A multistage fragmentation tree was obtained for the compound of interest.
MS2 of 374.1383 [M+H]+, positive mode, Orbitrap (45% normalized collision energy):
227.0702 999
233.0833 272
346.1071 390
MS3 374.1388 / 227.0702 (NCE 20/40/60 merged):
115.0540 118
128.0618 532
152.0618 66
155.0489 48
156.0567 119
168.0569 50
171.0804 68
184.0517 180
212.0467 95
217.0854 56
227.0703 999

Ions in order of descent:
C23H20NO4+, minus C9H9NO gives C14H11O3+
1. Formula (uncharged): C23H19NO4
2. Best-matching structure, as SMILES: c1cccc(Oc2ccc3c(c2)C(=O)N(c2ccccc2CC)C3=O)c1OC
